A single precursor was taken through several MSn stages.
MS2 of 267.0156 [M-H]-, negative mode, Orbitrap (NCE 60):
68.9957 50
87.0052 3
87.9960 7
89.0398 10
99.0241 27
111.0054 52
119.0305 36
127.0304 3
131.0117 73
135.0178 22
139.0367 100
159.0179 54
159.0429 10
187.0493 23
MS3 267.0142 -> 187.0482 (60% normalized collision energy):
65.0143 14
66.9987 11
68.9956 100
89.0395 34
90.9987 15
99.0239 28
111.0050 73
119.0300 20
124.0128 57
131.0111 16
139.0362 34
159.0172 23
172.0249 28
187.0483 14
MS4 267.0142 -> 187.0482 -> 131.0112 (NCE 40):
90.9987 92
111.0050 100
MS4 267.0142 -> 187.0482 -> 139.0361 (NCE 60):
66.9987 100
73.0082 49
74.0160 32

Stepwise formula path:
C9H7ClF3N2O2- -(CHClO2)-> C8H6F3N2- -(C2H4N2)-> C6H2F3-
C9H7ClF3N2O2- -(CHClO2)-> C8H6F3N2- -(FHN2)-> C8H5F2-
Formula	C9H8ClF3N2O2
Smiles	Clc1c(C(F)(F)F)nn(CC(=O)O)c1C1CC1
